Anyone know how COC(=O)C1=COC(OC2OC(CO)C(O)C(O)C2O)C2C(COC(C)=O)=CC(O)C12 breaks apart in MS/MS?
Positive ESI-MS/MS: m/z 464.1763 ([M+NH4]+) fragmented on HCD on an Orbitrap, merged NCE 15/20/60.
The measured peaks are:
High, 30-100%: 119.0491 147.0442 207.0657 267.0868 | Mid, 5-30%: 91.0541 179.0708 189.0551 249.0763
